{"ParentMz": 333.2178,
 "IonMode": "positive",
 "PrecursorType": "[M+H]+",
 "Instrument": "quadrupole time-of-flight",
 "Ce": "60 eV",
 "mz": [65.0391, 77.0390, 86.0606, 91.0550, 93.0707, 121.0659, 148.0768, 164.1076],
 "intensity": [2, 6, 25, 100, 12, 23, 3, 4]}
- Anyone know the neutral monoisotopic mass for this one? 332.2100
- Give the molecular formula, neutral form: C19H28N2O3
- Any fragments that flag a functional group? 91.0550 = benzyl/tropylium; 77.0390 = phenyl
- SMILES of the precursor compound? CC1CN(Cc2ccccc2OCC(=O)N(C)C)CC2(CCC2)O1
